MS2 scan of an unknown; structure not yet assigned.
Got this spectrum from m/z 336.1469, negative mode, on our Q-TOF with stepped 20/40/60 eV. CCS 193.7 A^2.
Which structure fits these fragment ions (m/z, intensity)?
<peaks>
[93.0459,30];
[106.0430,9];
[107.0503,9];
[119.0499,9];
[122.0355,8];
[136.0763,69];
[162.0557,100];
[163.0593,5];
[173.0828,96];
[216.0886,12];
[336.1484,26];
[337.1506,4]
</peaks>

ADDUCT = [M-H]-
FORMULA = C18H19N5O2
SMILES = Cc1cc(NC(=O)NCCc2cccc(O)c2)n(-c2ccccn2)n1
